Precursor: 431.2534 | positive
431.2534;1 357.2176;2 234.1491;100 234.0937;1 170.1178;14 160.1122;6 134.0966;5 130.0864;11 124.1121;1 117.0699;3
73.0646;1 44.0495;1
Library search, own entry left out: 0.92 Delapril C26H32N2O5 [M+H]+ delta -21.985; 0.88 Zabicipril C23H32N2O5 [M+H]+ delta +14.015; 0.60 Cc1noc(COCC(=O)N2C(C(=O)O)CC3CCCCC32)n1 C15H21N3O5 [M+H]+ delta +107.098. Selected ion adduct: [M+H]+. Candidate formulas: C24H34N2O5 (-1.5 ppm), C15H36FN6O5P (-1.8 ppm), C21H35FN2O6 (-4.2 ppm); 42 CHNOPSFCl formulas within 5 ppm. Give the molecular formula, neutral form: C24H34N2O5. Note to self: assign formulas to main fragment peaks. 234.1491 C14H20NO2+, 170.1178 C9H16NO2+, 130.0864 C6H12NO2+. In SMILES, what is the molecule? CCOC(=O)C(CCc1ccccc1)NC(C)C(=O)N1C(C(=O)O)CC2CCCCC21. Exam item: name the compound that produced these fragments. trandolapril. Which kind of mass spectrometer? Orbitrap ID-X. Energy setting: NCE 30%.
